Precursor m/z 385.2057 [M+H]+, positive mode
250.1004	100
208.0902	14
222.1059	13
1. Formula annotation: C21H28N4OS
2. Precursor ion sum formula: C21H29N4OS+
3. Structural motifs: amide, thioether, benzene ring, piperidine
4. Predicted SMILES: CCc1cccc(C)c1NC(=O)CSc1nccnc1N1CCCC(C)C1
5. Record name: N-(2-ethyl-6-methylphenyl)-2-((3-(3-methylpiperidin-1-yl)pyrazin-2-yl)thio)acetamide
6. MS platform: Orbitrap ID-X
7. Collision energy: NCE 30%
